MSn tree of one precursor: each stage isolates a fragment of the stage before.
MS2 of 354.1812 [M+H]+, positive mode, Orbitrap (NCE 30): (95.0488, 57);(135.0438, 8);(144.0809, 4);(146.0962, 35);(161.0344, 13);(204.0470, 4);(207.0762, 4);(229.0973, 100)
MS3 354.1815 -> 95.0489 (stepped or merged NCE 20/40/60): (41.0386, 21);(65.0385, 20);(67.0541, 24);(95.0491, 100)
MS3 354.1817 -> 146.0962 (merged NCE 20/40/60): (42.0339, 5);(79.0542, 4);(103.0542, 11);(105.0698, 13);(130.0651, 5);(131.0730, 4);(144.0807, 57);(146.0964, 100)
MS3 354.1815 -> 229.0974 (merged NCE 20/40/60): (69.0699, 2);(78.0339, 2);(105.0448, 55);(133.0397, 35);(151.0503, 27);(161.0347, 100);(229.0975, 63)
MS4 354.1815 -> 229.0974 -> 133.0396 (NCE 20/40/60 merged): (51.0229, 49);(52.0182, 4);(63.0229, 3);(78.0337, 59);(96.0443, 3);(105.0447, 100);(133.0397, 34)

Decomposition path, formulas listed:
C20H24N3O3+ -(C14H17N3O2)-> C6H7O+
C20H24N3O3+ -(C7H11NO)-> C13H13N2O2+ -(C6H8O)-> C7H5N2O+
{"formula": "C20H23N3O3", "smiles": "Cc1ccoc1CN(C)C(=O)c1ccc2c(c1)[nH]c(=O)n2C1CCCC1"}
